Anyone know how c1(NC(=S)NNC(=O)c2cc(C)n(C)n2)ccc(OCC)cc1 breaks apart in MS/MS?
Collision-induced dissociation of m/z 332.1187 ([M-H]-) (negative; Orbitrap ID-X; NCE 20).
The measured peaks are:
strong (above 30% of base peak): m/z 153.0773 [C6H9N4O-] 269.0908 298.1300
medium (5-30%): m/z 332.1170 [C15H18N5O2S-]
weak (below 5%): m/z 135.0670 [C6H7N4-] 161.0713 193.0432 [C9H9N2OS-] 195.0339 [C7H7N4OS-]
